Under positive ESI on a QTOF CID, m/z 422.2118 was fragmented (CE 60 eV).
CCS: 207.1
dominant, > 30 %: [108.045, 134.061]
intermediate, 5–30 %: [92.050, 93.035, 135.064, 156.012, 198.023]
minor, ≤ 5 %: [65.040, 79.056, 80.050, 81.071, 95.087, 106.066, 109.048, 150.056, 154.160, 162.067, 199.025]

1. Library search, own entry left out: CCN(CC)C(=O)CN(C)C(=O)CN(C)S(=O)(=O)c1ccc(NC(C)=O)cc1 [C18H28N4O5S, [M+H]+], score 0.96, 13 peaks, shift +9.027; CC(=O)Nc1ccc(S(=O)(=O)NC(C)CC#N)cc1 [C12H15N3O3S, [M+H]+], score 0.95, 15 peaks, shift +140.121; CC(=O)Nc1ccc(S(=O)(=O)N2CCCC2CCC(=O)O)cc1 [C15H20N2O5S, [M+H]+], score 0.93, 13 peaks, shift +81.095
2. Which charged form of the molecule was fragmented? [M+H]+
3. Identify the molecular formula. C21H31N3O4S
4. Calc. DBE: 8
5. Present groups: amide, sulfonamide, benzene ring, piperidine
6. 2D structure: CC(=O)Nc1ccc(S(=O)(=O)N(C)CC(=O)N2CCC(C)C3CCCCC32)cc1
